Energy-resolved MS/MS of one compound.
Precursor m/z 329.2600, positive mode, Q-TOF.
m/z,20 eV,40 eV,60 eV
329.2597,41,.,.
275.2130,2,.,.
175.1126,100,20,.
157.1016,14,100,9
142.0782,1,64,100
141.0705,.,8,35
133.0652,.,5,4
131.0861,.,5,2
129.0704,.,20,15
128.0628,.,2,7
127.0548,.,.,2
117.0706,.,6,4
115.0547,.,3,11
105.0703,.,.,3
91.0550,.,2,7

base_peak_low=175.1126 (C12H15O+); base_peak_high=142.0782 (C11H10+)
ADDUCT: [M+H]+
FRAGMENTS: 175.1126 C12H15O+; 157.1016 C12H13+; 142.0782 C11H10+; 141.0705 C11H9+; 129.0704 C10H9+; 115.0547 C9H7+
FORMULA: C21H32N2O
SMILES: C1CC1CNC1CCN(C(=O)c2ccccc2C(C)(C)CC)CC1
